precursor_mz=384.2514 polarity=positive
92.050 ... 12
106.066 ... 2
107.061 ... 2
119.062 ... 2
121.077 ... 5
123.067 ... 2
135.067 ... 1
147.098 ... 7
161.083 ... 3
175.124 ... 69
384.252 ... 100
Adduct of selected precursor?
[M+H]+
Monoisotopic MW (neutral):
383.2434
Deduce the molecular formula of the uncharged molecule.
C20H29N7O
Fragment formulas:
175.124 C11H15N2+, 121.077 C7H9N2+, 92.050 C6H6N+
Mass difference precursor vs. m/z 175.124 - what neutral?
C9H15N5O
Tentative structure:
COC1CN(c2ccnc(N)n2)CC1NC1CCN(Cc2ccncc2)CC1
What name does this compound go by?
rac-4-[(3R,4S)-3-methoxy-4-({1-[(pyridin-4-yl)methyl]piperidin-4-yl}amino)pyrrolidin-1-yl]pyrimidin-2-amine
Instrument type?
Bruker timsTOF Pro 2
CE:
stepped 20/40/60 eV
Collision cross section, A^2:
188.9
